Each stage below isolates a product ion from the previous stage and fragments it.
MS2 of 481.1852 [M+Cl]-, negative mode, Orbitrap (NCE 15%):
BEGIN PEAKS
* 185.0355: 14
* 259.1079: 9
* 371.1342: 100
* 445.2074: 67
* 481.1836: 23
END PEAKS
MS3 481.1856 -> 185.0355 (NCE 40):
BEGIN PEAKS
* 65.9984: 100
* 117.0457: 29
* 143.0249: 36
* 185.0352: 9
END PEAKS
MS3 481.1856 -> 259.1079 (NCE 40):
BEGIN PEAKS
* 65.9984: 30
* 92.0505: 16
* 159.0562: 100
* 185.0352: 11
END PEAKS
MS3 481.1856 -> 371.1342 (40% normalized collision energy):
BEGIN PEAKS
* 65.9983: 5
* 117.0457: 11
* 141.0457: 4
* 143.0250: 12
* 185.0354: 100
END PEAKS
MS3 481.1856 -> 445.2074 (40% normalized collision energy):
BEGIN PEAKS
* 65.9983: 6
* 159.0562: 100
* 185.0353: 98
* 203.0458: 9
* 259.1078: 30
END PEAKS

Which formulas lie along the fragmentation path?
C22H30ClN4O6- -(C12H25ClN2O4)-> C10H5N2O2-
C22H30ClN4O6- -(C8H15ClN2O3)-> C14H15N2O3-
C22H30ClN4O6- -(C4H11ClO)-> C18H19N4O5-
C22H30ClN4O6- -(ClH)-> C22H29N4O6-
1. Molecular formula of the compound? C22H30N4O6
2. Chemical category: Phenylcarbamic acid esters
3. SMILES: CC(C)(C)OC(=O)Nc1ccc(-c2cc(C(=O)NCCCCCCC(=O)NO)no2)cc1
